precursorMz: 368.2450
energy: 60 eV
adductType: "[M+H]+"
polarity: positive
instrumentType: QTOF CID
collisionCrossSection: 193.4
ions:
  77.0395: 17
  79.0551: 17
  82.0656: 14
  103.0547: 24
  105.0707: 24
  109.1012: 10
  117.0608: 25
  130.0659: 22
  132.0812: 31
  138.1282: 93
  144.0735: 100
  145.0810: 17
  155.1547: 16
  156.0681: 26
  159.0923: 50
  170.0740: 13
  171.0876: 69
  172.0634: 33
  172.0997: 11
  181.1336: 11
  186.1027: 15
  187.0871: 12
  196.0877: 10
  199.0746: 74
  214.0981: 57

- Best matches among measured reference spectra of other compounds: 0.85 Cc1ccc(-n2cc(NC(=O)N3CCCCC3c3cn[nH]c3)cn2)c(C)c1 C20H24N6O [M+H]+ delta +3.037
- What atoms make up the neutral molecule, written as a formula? C21H29N5O
- Write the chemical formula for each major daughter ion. 214.0981 C12H12N3O+; 199.0746 C11H9N3O+; 138.1282 C9H16N+
- What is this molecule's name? N-[1-(2,4-dimethylphenyl)-1H-pyrazol-4-yl]-4-(pyrrolidin-3-yl)piperidine-1-carboxamide
- SMILES: C1NCCC1C1CCN(C(=O)Nc2cnn(-c3ccc(C)cc3C)c2)CC1
